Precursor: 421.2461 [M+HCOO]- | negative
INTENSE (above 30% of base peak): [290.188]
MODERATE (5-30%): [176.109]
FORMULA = C20H32N4O3
FRAGMENTS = 290.188 C16H24N3O2-; 176.109 C11H14NO-
GROUPS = amide, urea, benzene ring
SMILES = CCCNC(=O)NC(C)(C)C(=O)NCc1ccc(C(=O)N(C)C(C)C)cc1
INSTRUMENT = Bruker timsTOF Pro 2
COLLISION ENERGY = 40 eV
CCS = 202.8
